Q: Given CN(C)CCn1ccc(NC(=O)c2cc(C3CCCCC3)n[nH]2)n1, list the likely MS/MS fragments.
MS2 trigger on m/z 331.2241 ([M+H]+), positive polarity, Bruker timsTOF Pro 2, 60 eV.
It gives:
	72.082	100.0 C4H10N+
	177.103	77.4 C10H13N2O+
	70.066	6.5 C4H8N+
CCS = 189.2
